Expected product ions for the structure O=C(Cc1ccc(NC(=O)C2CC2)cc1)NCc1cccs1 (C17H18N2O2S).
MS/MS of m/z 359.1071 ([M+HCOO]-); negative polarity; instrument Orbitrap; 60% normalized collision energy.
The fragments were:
Abundant, > 30 %:
44.998
Less abundant, 5–30 %:
174.092 [C11H12NO-] 41.998 [CNO-] 173.084 [C11H11NO-]
Low abundance, ≤ 5 %:
82.995 [C4H3S-] 70.029 [C3H4NO-] 112.022 [C5H6NS-] 313.100 [C17H17N2O2S-] 148.022 132.045 [C8H6NO-] 327.055
